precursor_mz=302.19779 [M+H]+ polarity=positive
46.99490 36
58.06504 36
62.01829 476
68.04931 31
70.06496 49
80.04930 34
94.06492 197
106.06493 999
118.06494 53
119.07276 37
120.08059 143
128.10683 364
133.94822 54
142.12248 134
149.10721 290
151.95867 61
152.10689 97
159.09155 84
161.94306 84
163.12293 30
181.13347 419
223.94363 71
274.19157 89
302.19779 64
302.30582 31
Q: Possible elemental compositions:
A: C16H23N5O (+0.8 ppm), C13H24FN5O2 (-3.0 ppm), C14H28N3O2P (-4.6 ppm); 5 CHNOPSFCl formulas within 5 ppm
Q: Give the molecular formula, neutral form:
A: C16H23N5O
Q: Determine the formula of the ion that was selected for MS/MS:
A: C16H24N5O+
Q: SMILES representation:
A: COC1CCN(Cc2cn(CCc3ccccn3)nn2)CC1
Q: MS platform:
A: Orbitrap ID-X
Q: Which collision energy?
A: 30% (normalized)
